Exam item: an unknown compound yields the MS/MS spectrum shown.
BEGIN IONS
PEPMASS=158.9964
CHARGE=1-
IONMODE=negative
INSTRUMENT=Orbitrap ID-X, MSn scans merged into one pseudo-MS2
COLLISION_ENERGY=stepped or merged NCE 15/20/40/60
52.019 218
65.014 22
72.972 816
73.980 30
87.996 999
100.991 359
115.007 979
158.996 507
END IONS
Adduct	[M-H]-
Neutral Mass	160.0040
Precursor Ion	C5H4ClN2O2-
Fragments	115.007 C4H4ClN2-, 100.991 C3H2ClN2-, 52.019 C3H2N-
Neutral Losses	CO2 (carbon dioxide) to 115.007
Formula	C5H5ClN2O2
Rdbe	4
Groups	carboxylic acid; pyrazole; aryl chloride
Smiles	O=C(O)Cn1cc(Cl)cn1
